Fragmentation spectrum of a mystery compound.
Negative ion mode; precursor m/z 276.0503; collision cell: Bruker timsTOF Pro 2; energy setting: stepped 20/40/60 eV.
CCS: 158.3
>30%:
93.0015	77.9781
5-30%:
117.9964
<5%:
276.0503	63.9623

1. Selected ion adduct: [M-H]-
2. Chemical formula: C11H13F2NO3S
3. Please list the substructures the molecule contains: amide, benzene ring, aryl fluoride
4. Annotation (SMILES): CC(NC(=O)CS(C)(=O)=O)c1ccc(F)cc1F
